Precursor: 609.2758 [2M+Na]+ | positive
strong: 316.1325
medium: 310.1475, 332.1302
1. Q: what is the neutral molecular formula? C16H20FNO3
2. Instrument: Bruker timsTOF Pro 2
3. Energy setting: stepped 20/40/60 eV
4. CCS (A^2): 240.3
